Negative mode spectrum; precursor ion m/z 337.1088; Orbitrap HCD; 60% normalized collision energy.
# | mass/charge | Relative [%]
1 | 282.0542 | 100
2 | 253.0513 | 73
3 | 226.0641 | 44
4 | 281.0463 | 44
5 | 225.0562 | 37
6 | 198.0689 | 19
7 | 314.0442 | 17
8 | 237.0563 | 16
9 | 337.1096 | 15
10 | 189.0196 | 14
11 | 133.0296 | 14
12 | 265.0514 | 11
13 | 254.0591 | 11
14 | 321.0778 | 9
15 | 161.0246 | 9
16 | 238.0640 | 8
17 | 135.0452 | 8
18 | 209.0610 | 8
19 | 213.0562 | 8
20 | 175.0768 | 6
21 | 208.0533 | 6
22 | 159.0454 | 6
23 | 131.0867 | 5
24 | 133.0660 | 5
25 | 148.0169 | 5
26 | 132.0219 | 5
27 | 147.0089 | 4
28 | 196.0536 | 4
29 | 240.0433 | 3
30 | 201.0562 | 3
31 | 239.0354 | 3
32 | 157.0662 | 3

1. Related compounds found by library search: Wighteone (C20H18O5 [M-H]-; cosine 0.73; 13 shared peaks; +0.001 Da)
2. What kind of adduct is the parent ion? [M-H]-
3. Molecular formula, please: C20H18O5
4. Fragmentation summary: 282.0542 C16H10O5-, 281.0463 C16H9O5-, 253.0513 C15H9O4-, 237.0563 C15H9O3-, 226.0641 C14H10O3-, 225.0562 C14H9O3-, 198.0689 C13H10O2-, 189.0196 C10H5O4-
5. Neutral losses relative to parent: C4H8 (butene) to 281.0463
6. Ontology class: Phenylpropanoids and polyketides / Isoflavonoids
7. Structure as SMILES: CC(C)=CCc1c(O)cc(O)c2c(=O)c(-c3ccc(O)cc3)coc12
8. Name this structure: Lupiwighteone
9. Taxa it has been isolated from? Glycyrrhiza uralensis, Vigna angularis and 6 more
